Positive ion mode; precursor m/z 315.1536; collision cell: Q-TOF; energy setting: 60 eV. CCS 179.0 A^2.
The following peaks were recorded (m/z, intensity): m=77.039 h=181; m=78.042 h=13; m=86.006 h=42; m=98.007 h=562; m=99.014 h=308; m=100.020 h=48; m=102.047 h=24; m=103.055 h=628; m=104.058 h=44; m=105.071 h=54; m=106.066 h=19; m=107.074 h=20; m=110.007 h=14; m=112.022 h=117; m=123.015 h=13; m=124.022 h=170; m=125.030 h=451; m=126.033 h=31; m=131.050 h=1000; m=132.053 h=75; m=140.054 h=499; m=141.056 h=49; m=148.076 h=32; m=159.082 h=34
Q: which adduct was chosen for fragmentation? [M+H]+. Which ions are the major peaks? 140.054 C7H10NS+; 131.050 C9H7O+; 103.055 C8H7+. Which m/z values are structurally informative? 77.039 = phenyl. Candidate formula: C18H22N2OS. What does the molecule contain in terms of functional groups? amide; benzene ring; thiazole. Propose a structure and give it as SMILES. CCC(C)(NC(=O)c1ccc(C2CCC2)cc1)c1nccs1.
